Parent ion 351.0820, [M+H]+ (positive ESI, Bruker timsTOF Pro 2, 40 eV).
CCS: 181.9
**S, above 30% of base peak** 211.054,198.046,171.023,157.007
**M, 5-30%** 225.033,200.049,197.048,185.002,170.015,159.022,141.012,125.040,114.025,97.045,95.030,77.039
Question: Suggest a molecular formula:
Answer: C16H15FN2O4S
Question: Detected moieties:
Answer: ester, amide, benzene ring, thiazole, aryl fluoride
Question: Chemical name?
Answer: prop-2-en-1-yl 2-[2-(2-fluorophenoxy)acetamido]-4-methyl-1,3-thiazole-5-carboxylate
Question: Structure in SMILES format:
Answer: C=CCOC(=O)c1sc(NC(=O)COc2ccccc2F)nc1C
